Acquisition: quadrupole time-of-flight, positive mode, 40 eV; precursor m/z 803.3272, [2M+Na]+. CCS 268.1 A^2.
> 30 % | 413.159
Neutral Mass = 390.1692
Formula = C22H22N4O3
Precursor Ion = C44H44N8NaO6+
